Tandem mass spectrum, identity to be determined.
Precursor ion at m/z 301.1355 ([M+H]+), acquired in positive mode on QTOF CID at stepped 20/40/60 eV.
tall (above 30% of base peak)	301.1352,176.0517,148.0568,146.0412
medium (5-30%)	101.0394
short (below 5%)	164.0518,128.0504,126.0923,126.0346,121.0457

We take [M+H]+, so the intact neutral weighs 301.1355 - 1.0073 = 300.1282 Da.
Accurate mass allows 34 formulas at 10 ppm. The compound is C17H17FN2O2 (+2.7 ppm, 10 rings plus double bonds).
Reading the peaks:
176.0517 C10H7FNO+, loss of C7H11NO
148.0568 C9H7FN+, loss of C8H11NO2
146.0412 C9H5FN+, loss of C8H13NO2
Substructures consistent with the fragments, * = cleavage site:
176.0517 *C(=O)c1cnc2ccc(F)cc2c1
148.0568 *c1cnc2ccc(F)cc2c1
146.0412 *c1cnc2ccc(F)cc2c1
Structure: O=C(c1cnc2ccc(F)cc2c1)N1CCOC(C2CC2)C1 (C17H17FN2O2).
